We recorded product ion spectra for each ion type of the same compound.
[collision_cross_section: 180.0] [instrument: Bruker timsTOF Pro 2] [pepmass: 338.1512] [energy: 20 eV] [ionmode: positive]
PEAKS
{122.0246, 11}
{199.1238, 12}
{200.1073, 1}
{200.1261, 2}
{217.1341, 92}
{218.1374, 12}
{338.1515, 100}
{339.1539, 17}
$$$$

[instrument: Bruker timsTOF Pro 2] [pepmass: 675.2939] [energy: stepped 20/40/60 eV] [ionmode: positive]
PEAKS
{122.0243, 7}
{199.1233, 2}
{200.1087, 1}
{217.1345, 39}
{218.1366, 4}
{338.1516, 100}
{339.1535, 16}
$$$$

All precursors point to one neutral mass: 337.1439 from 338.1512 as [M+H]+, 337.1433 from 675.2939 as [2M+H]+.
Question: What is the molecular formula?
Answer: C19H19N3O3
Question: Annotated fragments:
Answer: from the [M+H]+ precursor, 217.1341 C13H17N2O+, 199.1238 C13H15N2+, 122.0246 C6H4NO2+
Question: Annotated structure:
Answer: c1ccc2c(c1)NC(=O)C2C1CCN(C(=O)c2cccnc2O)CC1
